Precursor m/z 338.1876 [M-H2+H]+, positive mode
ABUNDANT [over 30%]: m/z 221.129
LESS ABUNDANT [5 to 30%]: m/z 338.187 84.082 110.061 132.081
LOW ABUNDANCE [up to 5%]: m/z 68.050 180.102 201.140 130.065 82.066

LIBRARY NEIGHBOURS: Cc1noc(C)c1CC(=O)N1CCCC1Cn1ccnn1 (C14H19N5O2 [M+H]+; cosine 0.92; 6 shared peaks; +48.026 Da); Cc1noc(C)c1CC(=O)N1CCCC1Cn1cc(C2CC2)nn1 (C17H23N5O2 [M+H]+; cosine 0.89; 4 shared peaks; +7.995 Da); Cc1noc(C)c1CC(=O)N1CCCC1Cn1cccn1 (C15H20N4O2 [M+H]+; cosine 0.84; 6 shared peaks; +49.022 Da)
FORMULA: C20H25N3O2
PRECURSOR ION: C20H24N3O2+
SMILES: Cc1noc(C)c1CC(=O)N1CCCC1CN1CCc2ccccc21
INSTRUMENT: Bruker timsTOF Pro 2
COLLISION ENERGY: stepped 20/40/60 eV
CCS: 173.6
